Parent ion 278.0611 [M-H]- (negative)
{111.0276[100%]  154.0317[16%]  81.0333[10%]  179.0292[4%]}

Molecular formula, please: C12H13N3O3S. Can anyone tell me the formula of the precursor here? C12H12N3O3S-. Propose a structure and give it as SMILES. Cc1cc(C(=O)Nc2ccn(CC(=O)O)n2)sc1C. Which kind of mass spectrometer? Bruker timsTOF Pro 2. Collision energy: 40 eV. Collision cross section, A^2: 167.7.
